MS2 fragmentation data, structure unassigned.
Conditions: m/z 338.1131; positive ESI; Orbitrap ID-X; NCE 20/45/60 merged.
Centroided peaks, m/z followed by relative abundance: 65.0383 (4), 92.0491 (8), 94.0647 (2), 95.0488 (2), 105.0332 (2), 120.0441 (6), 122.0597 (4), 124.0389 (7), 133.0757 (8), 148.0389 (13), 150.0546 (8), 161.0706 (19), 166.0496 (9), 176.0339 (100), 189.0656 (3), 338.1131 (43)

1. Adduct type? [M+H]+
2. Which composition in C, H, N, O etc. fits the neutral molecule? C18H15N3O4
3. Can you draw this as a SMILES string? O=C1CCc2cc(NC(=O)c3ccc4c(c3)OCC(=O)N4)ccc2N1
